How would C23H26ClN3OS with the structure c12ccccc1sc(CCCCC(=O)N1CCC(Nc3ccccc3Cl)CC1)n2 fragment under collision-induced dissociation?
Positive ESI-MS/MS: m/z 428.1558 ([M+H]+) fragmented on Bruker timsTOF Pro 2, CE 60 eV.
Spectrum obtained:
218.0643:26 "C12H12NOS+"
200.0532:5 "C12H10NS+"
190.0692:100 "C11H12NS+"
176.0529:9 "C10H10NS+"
175.0455:10 "C10H9NS+"
174.0378:8 "C10H8NS+"
162.0380:12 "C9H8NS+"
150.0263:8
149.0299:37 "C8H7NS+"
148.0225:60 "C8H6NS+"
136.0221:2 "C7H6NS+"
84.0812:9 "C5H10N+"
